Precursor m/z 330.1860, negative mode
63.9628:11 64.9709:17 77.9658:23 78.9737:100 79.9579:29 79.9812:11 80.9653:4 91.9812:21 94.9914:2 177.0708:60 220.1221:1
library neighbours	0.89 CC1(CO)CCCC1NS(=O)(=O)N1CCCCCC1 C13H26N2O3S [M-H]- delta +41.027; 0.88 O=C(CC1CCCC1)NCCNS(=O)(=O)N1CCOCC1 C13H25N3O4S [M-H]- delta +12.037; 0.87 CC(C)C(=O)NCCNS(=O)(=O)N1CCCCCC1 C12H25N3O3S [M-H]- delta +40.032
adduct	[M-H]-
neutral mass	331.1930
candidate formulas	C15H29N3O3S (+0.9 ppm), C23H25NO (-1.0 ppm), C10H24F3N7O2 (-3.3 ppm), C11H28F2N5O2P (-4.8 ppm), C12H28ClF2N5O (-5.3 ppm); 21 CHNOPSFCl formulas within 10 ppm
formula	C15H29N3O3S
fragments	91.9812 CH2NO2S-; 79.9812 H2NO2S-; 79.9579 O3S-; 78.9737 HNO2S-; 77.9658 NO2S-; 64.9709 HO2S-; 63.9628 O2S-
groups	amide, sulfonamide, piperidine
smiles	CC1CCCN(S(=O)(=O)NCCNC(=O)CC2CCCC2)C1
name	2-cyclopentyl-N-(2-{[(3-methylpiperidin-1-yl)sulfonyl]amino}ethyl)acetamide
instrument	Bruker timsTOF Pro 2
collision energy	60 eV
ccs	184.1
